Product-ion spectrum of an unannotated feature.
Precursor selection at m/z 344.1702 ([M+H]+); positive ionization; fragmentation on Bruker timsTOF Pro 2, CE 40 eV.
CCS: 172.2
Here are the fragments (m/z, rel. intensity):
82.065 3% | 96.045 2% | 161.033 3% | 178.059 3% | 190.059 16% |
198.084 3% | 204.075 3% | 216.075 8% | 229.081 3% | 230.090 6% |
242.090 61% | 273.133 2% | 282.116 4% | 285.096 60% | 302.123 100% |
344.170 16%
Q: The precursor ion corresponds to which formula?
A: C15H21F3N5O+
Q: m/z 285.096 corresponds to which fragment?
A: C12H12F3N4O+
Q: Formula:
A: C15H20F3N5O
Q: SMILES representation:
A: Cc1nc(N2CCC3C(C2)NC(=O)N3C(C)C)cc(C(F)(F)F)n1
